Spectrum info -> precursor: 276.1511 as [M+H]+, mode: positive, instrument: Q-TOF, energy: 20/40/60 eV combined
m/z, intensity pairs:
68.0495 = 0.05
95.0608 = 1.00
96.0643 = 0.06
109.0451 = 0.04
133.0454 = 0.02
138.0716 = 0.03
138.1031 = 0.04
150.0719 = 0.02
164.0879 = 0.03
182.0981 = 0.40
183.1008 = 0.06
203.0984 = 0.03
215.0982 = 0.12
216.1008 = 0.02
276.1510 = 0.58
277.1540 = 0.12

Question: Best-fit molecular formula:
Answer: C15H18FN3O
Question: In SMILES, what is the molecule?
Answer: Cc1c[nH]nc1CN1CCOC(c2cccc(F)c2)C1
